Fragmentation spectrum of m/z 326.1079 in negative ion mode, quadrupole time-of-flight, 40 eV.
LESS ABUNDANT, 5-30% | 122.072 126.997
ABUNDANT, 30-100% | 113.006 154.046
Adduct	[M-H]-
Neutral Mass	327.1154
Formula	C16H17N5OS
Precursor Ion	C16H16N5OS-
Groups	amide; nitrile; thioether; benzene ring
Name	N-(2-cyanophenyl)-3-{[5-methyl-4-(prop-2-en-1-yl)-4H-1,2,4-triazol-3-yl]sulfanyl}propanamide
Smiles	C=CCn1c(C)nnc1SCCC(=O)Nc1ccccc1C#N
